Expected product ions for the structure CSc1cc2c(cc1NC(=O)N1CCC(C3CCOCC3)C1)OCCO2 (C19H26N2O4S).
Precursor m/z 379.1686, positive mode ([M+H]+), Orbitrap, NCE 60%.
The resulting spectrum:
-----
  67.054 : 100.0
  93.070 : 83.2
  95.085 : 69.0
  79.054 : 54.9
  110.096 : 33.0
  91.054 : 30.8
  55.054 : 30.1
  81.070 : 27.8
  109.101 : 26.4
  70.065 : 23.4
  83.049 : 21.6
  209.014 : 20.8
  152.107 : 20.0
  156.138 : 19.8
  119.086 : 19.1
  69.070 : 19.1
  98.060 : 17.6
  107.085 : 17.3
  136.112 : 16.8
  182.118 : 15.7
-----
